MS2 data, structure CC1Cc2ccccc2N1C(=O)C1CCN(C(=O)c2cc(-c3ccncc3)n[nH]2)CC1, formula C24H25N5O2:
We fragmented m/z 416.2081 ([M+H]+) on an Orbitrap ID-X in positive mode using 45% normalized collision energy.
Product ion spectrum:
84.0806 (5)
112.0755 (75)
116.0493 (17)
134.0963 (8)
144.0442 (9)
172.0504 (45)
190.0609 (100)
245.1647 (18)
416.2073 (10)
